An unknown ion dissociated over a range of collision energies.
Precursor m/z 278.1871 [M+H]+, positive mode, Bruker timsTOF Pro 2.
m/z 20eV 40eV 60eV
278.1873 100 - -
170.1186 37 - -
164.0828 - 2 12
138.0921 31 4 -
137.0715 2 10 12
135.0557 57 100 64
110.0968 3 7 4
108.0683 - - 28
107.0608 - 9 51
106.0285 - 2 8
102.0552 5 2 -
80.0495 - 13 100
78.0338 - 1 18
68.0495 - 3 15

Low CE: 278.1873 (C15H24N3O2+) most intense. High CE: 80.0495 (C5H6N+) most intense.
- Identify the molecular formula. C15H23N3O2
- Which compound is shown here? 5-[3-(methoxymethyl)azepane-1-carbonyl]-N-methylpyridin-2-amine
- Candidate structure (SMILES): CNc1ccc(C(=O)N2CCCCC(COC)C2)cn1
